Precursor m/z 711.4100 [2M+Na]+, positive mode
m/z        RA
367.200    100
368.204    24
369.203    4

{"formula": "C20H28N2O3", "instrument": "Bruker timsTOF Pro 2", "collision_energy": "60 eV", "ccs": "270.3"}
